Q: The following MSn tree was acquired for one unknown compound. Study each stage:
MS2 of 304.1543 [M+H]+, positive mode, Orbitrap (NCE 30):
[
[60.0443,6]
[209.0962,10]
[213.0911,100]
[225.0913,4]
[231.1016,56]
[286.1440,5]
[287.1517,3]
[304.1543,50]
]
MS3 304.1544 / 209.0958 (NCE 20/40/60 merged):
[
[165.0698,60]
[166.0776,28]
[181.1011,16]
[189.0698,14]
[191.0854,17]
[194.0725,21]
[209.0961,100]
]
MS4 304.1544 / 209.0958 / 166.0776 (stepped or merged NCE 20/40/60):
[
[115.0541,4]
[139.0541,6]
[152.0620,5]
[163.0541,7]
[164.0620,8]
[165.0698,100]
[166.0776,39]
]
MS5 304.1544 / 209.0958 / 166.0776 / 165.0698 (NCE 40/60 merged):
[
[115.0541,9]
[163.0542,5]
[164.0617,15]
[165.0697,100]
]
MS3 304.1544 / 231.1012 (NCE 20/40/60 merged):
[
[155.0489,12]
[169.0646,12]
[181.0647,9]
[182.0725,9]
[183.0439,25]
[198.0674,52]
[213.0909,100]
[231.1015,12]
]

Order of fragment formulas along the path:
C17H22NO4+, minus C2H9NO3 gives C15H13O+, minus C2H3O gives C13H10+, minus H gives C13H9+
C17H22NO4+, minus C3H7NO gives C14H15O3+
1. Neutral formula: C17H21NO4
2. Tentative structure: COc1ccc2c3c1OC1CC(O)C=CC31CC[N+](C)([O-])C2
3. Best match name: Galanthamine N-Oxide
